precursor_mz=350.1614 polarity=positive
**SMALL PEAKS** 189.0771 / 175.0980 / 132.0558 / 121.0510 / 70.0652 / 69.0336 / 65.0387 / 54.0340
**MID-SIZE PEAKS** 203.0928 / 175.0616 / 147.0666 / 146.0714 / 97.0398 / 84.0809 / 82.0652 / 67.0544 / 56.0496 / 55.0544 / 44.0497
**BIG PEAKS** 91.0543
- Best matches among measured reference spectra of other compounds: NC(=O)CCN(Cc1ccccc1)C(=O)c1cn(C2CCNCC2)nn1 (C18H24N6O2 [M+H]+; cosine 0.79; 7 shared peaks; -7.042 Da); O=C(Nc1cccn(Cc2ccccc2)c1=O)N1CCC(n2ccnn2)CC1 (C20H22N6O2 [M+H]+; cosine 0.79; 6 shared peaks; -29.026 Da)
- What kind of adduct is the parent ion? [M+H]+
- Which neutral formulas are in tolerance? C19H19N5O2 (+0.7 ppm), C16H28FNO2S2 (-1.2 ppm), C9H25FN5O6P (+4.2 ppm); 27 CHNOPSFCl formulas within 5 ppm
- From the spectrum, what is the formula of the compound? C19H19N5O2
- What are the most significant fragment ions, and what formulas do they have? 203.0928 C10H11N4O+, 175.0616 C8H7N4O+, 147.0666 C7H7N4+, 97.0398 C4H5N2O+, 91.0543 C7H7+, 84.0809 C5H10N+, 56.0496 C3H6N+, 44.0497 C2H6N+
- SMILES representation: O=C(Cc1ccccc1)N1CCCC(c2nc(-c3cnccn3)no2)C1
- Instrument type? Orbitrap ID-X
- Collision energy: 60% (normalized)
